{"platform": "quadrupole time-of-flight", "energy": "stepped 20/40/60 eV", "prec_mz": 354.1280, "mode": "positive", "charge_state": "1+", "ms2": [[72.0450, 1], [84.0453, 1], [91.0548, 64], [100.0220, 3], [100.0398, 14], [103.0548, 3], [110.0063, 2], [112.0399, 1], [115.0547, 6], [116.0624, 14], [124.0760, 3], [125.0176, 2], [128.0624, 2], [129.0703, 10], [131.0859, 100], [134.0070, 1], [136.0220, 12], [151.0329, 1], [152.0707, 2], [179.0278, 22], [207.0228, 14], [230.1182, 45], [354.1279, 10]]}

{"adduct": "[M+H]+", "formula": "C19H19N3O2S", "smiles": "O=C(CCc1nc(-c2cccs2)no1)N1CCC1Cc1ccccc1", "name": "1-(2-benzylazetidin-1-yl)-3-[3-(thiophen-2-yl)-1,2,4-oxadiazol-5-yl]propan-1-one"}
